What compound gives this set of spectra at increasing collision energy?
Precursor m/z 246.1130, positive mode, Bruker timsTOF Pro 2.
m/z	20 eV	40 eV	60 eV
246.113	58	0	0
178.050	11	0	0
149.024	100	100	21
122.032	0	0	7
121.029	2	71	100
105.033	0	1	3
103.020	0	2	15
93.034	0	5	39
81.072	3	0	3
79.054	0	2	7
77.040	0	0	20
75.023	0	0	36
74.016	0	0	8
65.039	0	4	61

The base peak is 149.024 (C8H5O3+) when the collision energy is low and 121.029 (C7H5O2+) when it is high.
Adduct: [M+H]+
Fragments: 178.050 C9H8NO3+, 149.024 C8H5O3+, 121.029 C7H5O2+, 103.020 C7H3O+, 93.034 C6H5O+, 77.040 C6H5+, 75.023 C6H3+, 65.039 C5H5+
Formula: C14H15NO3
Smiles: C=C1CCN(C(=O)c2cccc(C(=O)O)c2)CC1
